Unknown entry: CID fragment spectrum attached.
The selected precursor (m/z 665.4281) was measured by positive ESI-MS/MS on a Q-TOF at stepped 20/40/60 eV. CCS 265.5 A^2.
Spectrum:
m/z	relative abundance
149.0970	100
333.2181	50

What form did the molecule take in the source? [2M+H]+. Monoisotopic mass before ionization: 332.2100. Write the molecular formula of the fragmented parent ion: C38H57N4O6+. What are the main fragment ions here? 333.2181 C19H29N2O3+, 149.0970 C10H13O+. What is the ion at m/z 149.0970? C10H13O+. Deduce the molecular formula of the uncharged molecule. C19H28N2O3. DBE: 7. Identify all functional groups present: amide, methoxy, benzene ring, piperidine. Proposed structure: COc1c(C)cc(CN(C)C(=O)C2CCN(C(C)=O)CC2)cc1C.
